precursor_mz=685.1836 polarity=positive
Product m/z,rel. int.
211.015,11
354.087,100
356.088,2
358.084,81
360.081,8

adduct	[2M+Na]+
formula	C16H14FN3O4
rdbe	11
groups	amide; benzene ring; morpholine; furan; aryl fluoride
name	4-(5-fluoro-1-benzofuran-2-carbonyl)-2-(5-methyl-1,3,4-oxadiazol-2-yl)morpholine
smiles	Cc1nnc(C2CN(C(=O)c3cc4cc(F)ccc4o3)CCO2)o1
instrument	Bruker timsTOF Pro 2
collision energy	40 eV
ccs	250.1
